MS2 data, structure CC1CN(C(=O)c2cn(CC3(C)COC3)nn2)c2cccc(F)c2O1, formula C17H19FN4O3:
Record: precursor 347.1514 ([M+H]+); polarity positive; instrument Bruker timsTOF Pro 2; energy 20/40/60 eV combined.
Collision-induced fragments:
- tall: 180.079, 220.078, 247.088, 347.152 [C17H20FN4O3+]
- medium: 85.065 [C5H9O+], 94.066, 164.051 [C9H7FNO+], 178.062, 190.065, 191.069, 192.076 [C9H10N3O2+], 194.058, 205.042, 206.056, 208.078, 219.083, 234.081, 235.088, 249.104, 319.146
CCS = 178.7
